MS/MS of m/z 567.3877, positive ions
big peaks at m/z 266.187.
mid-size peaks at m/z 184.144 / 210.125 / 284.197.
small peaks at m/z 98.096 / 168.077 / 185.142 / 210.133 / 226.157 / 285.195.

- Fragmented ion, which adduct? [2M+H]+
- What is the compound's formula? C14H25N3O3
- Assign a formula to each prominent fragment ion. 284.197 C14H26N3O3+, 266.187 C14H24N3O2+, 210.125 C10H16N3O2+, 184.144 C9H18N3O+, 168.077 C7H10N3O2+
- Translate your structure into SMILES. CC(C)N1C(=O)NC2CN(C(=O)CC(C)(C)O)CCC21
- Instrument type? Bruker timsTOF Pro 2
- Energy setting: 40 eV
- Collision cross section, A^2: 226.9
